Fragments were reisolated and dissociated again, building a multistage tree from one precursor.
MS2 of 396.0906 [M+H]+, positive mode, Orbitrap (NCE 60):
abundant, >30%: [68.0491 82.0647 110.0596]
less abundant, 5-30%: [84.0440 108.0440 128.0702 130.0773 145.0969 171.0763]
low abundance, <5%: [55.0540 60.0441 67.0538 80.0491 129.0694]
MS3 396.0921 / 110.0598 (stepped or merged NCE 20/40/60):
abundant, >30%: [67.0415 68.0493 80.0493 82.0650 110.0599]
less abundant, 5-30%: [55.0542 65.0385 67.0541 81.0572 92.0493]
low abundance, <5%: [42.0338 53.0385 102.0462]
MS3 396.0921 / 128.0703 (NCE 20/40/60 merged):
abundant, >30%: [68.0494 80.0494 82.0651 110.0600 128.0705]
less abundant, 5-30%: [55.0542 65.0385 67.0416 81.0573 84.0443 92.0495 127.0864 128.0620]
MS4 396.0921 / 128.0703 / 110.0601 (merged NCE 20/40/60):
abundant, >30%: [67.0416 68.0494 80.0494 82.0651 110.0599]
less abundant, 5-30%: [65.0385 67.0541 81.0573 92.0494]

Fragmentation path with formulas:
C17H23BrN3O3+, minus C11H15BrN2O2 gives C6H8NO+
C17H23BrN3O3+, minus C11H13BrN2O gives C6H10NO2+, minus H2O gives C6H8NO+
Formula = C17H22BrN3O3
Smiles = NC(=O)CC1CN(C(=O)NCC2(c3cccc(Br)c3)CC2)CC1O
